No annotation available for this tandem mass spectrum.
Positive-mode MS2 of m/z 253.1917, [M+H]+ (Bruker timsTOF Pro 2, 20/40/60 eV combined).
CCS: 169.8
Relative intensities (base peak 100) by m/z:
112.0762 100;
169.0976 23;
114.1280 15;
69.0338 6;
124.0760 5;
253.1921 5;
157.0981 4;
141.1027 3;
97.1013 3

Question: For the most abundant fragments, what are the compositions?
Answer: 169.0976 C8H13N2O2+; 114.1280 C7H16N+; 112.0762 C6H10NO+
Question: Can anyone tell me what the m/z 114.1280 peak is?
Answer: C7H16N+
Question: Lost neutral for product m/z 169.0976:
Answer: C6H12
Question: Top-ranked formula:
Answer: C14H24N2O2
Question: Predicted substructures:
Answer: amide, lactam
Question: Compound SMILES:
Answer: CC1CC(=O)NC(C(=O)NC2C(C)(C)C2(C)C)C1
